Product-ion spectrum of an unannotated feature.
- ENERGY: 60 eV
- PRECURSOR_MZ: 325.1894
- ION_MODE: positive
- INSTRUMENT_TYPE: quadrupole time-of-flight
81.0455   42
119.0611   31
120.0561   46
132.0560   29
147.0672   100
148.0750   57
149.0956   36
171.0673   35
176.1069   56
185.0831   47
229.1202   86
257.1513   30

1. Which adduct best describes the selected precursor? [M+H]+
2. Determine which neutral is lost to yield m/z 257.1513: C3H4N2
3. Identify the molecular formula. C16H20N8
4. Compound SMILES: Cc1cc(N)n(-c2cc(N3CCCCC3c3ncc[nH]3)ncn2)n1
